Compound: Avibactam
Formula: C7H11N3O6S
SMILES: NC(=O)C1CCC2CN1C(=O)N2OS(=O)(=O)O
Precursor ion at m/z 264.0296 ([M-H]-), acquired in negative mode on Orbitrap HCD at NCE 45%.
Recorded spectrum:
	41.998;3
	79.957;74
	95.952;100
	96.960;21
